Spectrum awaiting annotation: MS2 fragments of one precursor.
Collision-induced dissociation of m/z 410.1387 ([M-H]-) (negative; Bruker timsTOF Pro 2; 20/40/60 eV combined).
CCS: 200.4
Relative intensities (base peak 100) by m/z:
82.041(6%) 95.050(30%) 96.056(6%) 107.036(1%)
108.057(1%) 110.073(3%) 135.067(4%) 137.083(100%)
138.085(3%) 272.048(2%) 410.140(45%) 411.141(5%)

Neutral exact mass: 411.1462
Deduce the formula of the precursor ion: C21H21ClN5O2-
Fragment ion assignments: 137.083 C6H9N4-; 95.050 C6H7O-; 82.041 C3H4N3-
Precursor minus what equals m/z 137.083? C15H12ClNO2
Proposed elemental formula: C21H22ClN5O2
Molecular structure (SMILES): COc1ccccc1C(NC(=O)N1CCn2nc(C)nc2C1)c1ccccc1Cl
Common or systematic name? N-[(2-chlorophenyl)(2-methoxyphenyl)methyl]-2-methyl-5H,6H,7H,8H-[1,2,4]triazolo[1,5-a]pyrazine-7-carboxamide
